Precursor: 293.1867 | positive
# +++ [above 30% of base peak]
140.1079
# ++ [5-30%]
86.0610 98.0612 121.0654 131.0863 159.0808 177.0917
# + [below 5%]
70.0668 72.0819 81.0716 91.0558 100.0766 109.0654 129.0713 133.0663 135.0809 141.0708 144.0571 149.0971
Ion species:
[M+H]+
Assigned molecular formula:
C16H24N2O3
Fragment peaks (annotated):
177.0917 C11H13O2+, 159.0808 C11H11O+, 140.1079 C8H14NO+, 131.0863 C10H11+, 121.0654 C8H9O+, 98.0612 C5H8NO+, 86.0610 C4H8NO+, 72.0819 C4H10N+
What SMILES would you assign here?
Cc1ccccc1OCCCC(=O)NCC(C)(C)C(N)=O
Exam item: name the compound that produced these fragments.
N-(2-carbamoyl-2,2-dimethylethyl)-4-(2-methylphenoxy)butanamide
MS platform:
Bruker timsTOF Pro 2
Energy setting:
40 eV
Collision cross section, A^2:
172.8
